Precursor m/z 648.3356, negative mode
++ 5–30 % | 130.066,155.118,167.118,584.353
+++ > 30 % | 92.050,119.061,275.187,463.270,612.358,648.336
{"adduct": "[M+Cl]-", "formula": "C36H47N5O4", "precursor_ion": "C36H47ClN5O4-", "fragments": "612.358 C36H46N5O4-", "class": "Organic acids and derivatives > Carboxylic acids and derivatives > Amino acids, peptides, and analogues", "smiles": "CC(C)(C)NC(=O)C1CN(Cc2cccnc2)CCN1CC(O)CC(Cc1ccccc1)C(=O)NC1c2ccccc2CC1O", "name": "indinavir", "instrument": "Orbitrap ID-X", "collision_energy": "NCE 20/30/60 merged"}
